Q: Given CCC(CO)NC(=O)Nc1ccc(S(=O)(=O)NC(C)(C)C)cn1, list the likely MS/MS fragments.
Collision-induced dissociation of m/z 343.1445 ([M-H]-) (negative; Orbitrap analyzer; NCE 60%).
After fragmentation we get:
strong (>30%): 93.0453 [C5H5N2-]
medium (5-30%): 108.0324 155.9994 [C5H4N2O2S-] 120.0120 [C3H6NO2S-] 92.0375 [C5H4N2-] 228.0807 [C9H14N3O2S-]
weak (<5%): 172.0180 [C5H6N3O2S-] 135.0354
